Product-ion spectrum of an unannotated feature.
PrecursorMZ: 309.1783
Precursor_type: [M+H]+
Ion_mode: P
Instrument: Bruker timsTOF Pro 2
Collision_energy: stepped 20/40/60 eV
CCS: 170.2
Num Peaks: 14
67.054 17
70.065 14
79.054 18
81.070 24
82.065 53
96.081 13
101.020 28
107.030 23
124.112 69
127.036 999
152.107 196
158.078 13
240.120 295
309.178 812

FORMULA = C17H22F2N2O
SMILES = CN(Cc1ccc(F)cc1F)C(=O)C1CCCNC1C1CC1
